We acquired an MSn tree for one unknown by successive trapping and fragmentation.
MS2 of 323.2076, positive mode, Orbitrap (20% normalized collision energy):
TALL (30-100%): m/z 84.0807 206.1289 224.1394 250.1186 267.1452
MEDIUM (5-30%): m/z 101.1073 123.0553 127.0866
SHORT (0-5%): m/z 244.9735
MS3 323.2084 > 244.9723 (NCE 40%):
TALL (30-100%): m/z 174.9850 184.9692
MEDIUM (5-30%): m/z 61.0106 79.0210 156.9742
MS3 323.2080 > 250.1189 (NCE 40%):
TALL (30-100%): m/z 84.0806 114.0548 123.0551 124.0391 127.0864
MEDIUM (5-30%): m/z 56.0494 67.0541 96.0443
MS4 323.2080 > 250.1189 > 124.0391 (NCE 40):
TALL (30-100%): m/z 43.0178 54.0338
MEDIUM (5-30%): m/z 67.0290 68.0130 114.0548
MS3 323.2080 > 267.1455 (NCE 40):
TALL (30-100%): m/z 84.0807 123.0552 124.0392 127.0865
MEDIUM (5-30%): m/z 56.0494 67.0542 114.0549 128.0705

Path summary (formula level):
C16H27N4O3+ -(C4H11N)-> C12H16N3O3+ -(C6H10N2O)-> C6H6NO2+
C16H27N4O3+ -(C4H8)-> C12H19N4O3+
1. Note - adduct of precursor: [M+H]+
2. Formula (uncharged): C16H26N4O3
3. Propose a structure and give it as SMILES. Cc1cc(CC(=O)NC2CCN(C(=O)NC(C)(C)C)CC2)no1
